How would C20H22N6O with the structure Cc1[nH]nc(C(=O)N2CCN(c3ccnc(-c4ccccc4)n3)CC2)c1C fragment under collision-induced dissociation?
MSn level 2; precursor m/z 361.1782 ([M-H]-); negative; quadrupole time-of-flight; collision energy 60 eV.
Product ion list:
[80.051: 194 [C5H6N-]; 95.062: 403 [C5H7N2-]; 169.077: 60 [C11H9N2-]; 170.073: 999 [C10H8N3-]; 171.056: 127; 196.087: 32 [C12H10N3-]; 208.088: 108 [C13H10N3-]]
CCS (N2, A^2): 200.8
